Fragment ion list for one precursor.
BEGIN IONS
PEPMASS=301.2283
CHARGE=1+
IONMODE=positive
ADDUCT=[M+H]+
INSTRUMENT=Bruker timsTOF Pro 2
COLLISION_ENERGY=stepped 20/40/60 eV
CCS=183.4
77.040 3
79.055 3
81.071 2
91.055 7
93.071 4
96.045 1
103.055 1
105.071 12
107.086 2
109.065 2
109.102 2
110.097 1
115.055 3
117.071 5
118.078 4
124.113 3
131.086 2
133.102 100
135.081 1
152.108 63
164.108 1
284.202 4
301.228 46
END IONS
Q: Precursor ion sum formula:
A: C19H29N2O+
Q: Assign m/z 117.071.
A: C9H9+
Q: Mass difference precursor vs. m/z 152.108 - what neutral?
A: C10H15N
Q: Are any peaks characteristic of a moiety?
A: 91.055 = benzyl/tropylium; 77.040 = phenyl
Q: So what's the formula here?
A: C19H28N2O
Q: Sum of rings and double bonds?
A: 7
Q: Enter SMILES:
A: C1C(CC(=O)NCc2c(C)cc(C)cc2C)CC2CCC1N2
